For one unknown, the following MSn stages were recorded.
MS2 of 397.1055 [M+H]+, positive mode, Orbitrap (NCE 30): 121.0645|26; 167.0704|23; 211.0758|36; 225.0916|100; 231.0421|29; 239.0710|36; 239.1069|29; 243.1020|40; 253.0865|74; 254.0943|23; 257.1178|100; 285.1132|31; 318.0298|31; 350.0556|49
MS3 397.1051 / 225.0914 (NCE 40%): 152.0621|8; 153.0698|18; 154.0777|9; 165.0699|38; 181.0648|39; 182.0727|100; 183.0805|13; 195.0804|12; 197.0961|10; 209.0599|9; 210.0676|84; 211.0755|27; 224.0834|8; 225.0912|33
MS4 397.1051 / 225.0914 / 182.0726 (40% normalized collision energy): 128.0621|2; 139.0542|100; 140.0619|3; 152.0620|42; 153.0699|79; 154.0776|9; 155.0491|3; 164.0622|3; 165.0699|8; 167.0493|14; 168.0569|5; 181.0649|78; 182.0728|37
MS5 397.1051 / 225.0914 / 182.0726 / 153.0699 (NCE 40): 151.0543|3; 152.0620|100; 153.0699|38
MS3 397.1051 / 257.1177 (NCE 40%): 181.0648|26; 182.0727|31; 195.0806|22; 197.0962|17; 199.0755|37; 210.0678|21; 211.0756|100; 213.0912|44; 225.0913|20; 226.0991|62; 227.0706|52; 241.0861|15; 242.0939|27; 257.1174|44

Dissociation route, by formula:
C18H22O8P+, minus C2H5O5P gives C16H17O3+
Formula	C18H21O8P
Name	Fosbretabulin
Smiles	COc1ccc(C=Cc2cc(OC)c(OC)c(OC)c2)cc1OP(=O)(O)O
